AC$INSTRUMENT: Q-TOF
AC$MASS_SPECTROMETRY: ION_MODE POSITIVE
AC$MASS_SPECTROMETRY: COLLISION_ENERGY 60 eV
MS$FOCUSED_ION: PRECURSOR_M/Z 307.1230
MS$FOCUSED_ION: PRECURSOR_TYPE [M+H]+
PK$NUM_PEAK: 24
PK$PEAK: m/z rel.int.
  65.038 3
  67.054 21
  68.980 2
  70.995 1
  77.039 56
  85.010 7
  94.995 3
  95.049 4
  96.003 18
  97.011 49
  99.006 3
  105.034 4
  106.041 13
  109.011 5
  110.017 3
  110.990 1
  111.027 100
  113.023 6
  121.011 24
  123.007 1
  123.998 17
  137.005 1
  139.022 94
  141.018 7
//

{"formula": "C14H18N4O2S", "smiles": "CCc1ccsc1C(=O)N1CCOC(c2nncn2C)C1"}
